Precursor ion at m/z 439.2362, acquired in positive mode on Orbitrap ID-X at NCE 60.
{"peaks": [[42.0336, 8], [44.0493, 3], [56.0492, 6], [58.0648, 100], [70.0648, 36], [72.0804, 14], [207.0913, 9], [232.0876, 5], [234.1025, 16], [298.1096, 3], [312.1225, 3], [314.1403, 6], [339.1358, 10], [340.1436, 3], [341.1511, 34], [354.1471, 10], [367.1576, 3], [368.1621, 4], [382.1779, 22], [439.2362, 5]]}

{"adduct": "[M+H]+", "formula": "C25H26N8", "rdbe": "17", "class": "Piperazines", "smiles": "Cc1nc(-c2cnn(C)c2)nc2c1[nH]c1ncc(-c3ccc(N4CCN(C)CC4)cc3)cc12"}
